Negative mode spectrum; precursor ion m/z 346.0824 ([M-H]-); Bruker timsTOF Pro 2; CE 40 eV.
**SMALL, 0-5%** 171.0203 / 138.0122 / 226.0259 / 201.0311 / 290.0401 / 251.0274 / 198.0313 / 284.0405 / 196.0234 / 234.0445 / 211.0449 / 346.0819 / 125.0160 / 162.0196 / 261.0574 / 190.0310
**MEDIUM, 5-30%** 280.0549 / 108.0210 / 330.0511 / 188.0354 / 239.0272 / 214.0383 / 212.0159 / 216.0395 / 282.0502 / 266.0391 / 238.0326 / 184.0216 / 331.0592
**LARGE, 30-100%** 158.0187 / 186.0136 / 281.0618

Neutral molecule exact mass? 347.0893
Give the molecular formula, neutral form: C14H13F4N3O3
Assign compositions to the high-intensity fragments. 330.0511 C13H8F4N3O3-, 281.0618 C12H9F2N3O3-, 280.0549 C12H8F2N3O3-
Which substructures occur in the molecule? amide, methoxy, benzene ring, pyrazole
Any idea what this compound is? N-[1-(2,2-difluoroethyl)-1H-pyrazol-4-yl]-3-(difluoromethoxy)-4-methoxybenzamide
What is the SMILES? COc1ccc(C(=O)Nc2cnn(CC(F)F)c2)cc1OC(F)F
